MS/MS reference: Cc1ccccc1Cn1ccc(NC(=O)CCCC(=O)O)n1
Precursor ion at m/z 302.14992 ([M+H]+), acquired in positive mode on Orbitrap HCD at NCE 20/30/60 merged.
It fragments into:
79.05397[59]
103.05397[40]
105.06957[999]
188.11816[176]
284.13999[77]
302.15052[132]
